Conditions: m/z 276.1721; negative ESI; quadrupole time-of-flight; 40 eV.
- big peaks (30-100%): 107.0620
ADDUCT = [M-H]-
FORMULA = C15H23N3O2
FRAGMENTS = 107.0620 C6H7N2-
SMILES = Cc1cncc(NC(=O)NCC2CCOC2C(C)C)c1
